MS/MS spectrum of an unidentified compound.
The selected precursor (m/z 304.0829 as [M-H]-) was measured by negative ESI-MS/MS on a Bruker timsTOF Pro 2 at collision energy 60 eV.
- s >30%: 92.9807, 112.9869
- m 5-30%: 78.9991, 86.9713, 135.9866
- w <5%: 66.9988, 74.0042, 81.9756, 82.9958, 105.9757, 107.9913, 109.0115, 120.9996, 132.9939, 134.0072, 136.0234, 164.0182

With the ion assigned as [M-H]-, the free molecule has mass 304.0829 + 1.0073 = 305.0902.
Formula: C13H17F2NO3S, +1.5 ppm, RDBE 5 (one of 47 candidates at 10 ppm).
Proposed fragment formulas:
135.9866 C6H2NOS-, loss of C7H14F2O2
112.9869 C5H2FS-, loss of C8H14FNO3
92.9807 C5HS-, loss of C8H15F2NO3
82.9958 C4H3S-, loss of C9H13F2NO3
Pieces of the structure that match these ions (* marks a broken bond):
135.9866 *CNC(=O)c1ccsc1*
82.9958 *c1ccsc1*
Pretty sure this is 2-(difluoromethyl)-N-[2-(4-hydroxyoxan-4-yl)ethyl]thiophene-3-carboxamide, C13H17F2NO3S, SMILES O=C(NCCC1(O)CCOCC1)c1ccsc1C(F)F.
